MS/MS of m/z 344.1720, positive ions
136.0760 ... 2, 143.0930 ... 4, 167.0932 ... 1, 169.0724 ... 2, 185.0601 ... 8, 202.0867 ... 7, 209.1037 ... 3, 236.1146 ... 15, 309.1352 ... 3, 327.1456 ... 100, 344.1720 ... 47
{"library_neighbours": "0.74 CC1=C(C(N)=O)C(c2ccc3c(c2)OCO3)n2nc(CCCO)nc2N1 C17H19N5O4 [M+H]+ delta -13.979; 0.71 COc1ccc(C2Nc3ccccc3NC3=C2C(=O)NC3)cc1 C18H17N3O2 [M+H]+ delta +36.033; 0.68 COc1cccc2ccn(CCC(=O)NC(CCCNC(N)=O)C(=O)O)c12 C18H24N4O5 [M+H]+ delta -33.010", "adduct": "[M+H]+", "neutral_mass": "343.1644", "candidate_formulas": "C9H23ClFN9O2 (0.0 ppm), C17H21N5O3 (+0.8 ppm), C13H25F3N3O2P (+3.1 ppm), C11H22N9O2P (+3.8 ppm), C14H28ClF2N3S (-3.9 ppm); 21 CHNOPSFCl formulas within 5 ppm", "formula": "C17H21N5O3", "smiles": "COc1ccc(C2C(C(N)=O)=C(C)Nc3nc(CCCO)nn32)cc1", "instrument": "Orbitrap ID-X", "collision_energy": "20% (normalized)"}
